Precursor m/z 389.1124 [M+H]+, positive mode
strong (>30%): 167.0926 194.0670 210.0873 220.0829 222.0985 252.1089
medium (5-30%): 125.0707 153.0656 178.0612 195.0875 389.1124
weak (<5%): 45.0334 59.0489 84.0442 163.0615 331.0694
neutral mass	388.1051
formula	C17H17ClN6O3
precursor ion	C17H18ClN6O3+
fragments	331.0694 C14H12ClN6O2+; 45.0334 C2H5O+
smiles	c1(=O)c2c(n(C)c(=O)n1C)n1c(-c3ccc(Cl)cc3)nnc1n2CCOC
instrument	Orbitrap ID-X
collision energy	NCE 30%
